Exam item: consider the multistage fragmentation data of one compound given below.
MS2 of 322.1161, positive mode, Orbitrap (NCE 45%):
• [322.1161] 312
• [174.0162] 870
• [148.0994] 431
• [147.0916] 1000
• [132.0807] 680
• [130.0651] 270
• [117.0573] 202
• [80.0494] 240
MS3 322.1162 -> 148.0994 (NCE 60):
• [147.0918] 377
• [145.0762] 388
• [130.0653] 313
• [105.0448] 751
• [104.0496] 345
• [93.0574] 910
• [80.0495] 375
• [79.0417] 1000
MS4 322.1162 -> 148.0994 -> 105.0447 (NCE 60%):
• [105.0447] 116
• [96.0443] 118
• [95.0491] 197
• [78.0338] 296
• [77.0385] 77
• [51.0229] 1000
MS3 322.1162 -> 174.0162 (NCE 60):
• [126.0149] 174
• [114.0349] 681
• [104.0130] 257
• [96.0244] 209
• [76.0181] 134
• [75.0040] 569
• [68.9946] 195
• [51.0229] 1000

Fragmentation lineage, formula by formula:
C16H15F3N3O+ -(C7H3F3NO)-> C9H12N2+ -(C3H7)-> C6H5N2+
C16H15F3N3O+ -(C9H12N2)-> C7H3F3NO+
1. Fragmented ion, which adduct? [M+H]+
2. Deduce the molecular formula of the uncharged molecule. C16H14F3N3O
3. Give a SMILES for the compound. O=C(c1ccc(C(F)(F)F)nc1)N1CCCC1c1cccnc1
